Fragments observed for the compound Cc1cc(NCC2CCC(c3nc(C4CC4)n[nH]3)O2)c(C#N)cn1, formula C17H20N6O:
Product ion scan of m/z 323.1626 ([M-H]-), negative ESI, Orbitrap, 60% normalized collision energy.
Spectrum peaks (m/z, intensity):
41.0141 3
66.0345 5 C4H4N-
117.0453 22 C7H5N2-
131.0609 6 C8H7N2-
132.0561 59 C7H6N3-
134.0718 11 C7H8N3-
136.0510 5 C6H6N3O-
147.0796 7 C8H9N3-
148.0874 100 C8H10N3-
157.0766 3 C10H9N2-
158.0718 7 C9H8N3-
184.0872 4 C11H10N3-
